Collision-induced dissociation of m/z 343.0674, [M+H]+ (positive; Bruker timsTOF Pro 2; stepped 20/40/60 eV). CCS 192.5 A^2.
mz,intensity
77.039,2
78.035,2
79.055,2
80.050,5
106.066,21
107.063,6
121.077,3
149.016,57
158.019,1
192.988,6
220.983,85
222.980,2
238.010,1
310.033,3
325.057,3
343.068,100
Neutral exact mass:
342.0594
Proposed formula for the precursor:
C18H16ClN2OS+
Which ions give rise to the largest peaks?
310.033 C17H11ClN2S+, 220.983 C11H6ClOS+, 192.988 C10H6ClS+, 121.077 C7H9N2+, 106.066 C7H8N+, 80.050 C5H6N+
Suggest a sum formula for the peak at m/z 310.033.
C17H11ClN2S+
Which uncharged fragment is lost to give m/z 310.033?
CH5O
Formula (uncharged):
C18H15ClN2OS
Count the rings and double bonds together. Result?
12
Q: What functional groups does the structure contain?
amide, benzene ring, pyridine, thiophene, aryl chloride
What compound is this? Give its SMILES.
CC(NC(=O)c1ccc(-c2ccc(Cl)cc2)s1)c1cccnc1
